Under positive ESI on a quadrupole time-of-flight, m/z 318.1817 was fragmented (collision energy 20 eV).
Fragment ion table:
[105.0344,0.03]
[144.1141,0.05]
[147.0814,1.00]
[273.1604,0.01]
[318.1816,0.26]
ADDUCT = [M+H]+
PRECURSOR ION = C17H24N3O3+
FORMULA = C17H23N3O3
SMILES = NC(=O)CN1CCN(C(=O)C2(c3ccccc3)CCCO2)CC1
